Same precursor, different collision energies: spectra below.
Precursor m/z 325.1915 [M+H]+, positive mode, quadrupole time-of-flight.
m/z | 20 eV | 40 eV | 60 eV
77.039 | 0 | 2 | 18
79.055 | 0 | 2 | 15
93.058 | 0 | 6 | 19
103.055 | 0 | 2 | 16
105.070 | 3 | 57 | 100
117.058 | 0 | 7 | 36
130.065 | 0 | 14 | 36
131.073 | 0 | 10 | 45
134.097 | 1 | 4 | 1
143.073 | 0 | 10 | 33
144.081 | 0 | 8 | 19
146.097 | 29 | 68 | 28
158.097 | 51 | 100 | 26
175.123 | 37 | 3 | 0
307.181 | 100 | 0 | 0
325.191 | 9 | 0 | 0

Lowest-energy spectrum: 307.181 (C20H23N2O+) on top. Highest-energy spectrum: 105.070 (C8H9+) on top.
fragments	307.181 C20H23N2O+; 175.123 C11H15N2+; 158.097 C11H12N+; 146.097 C10H12N+; 144.081 C10H10N+; 143.073 C10H9N+; 131.073 C9H9N+; 130.065 C9H8N+
formula	C20H24N2O2
smiles	CC(C(=O)N1CCC(O)(Cc2ccccn2)CC1)c1ccccc1
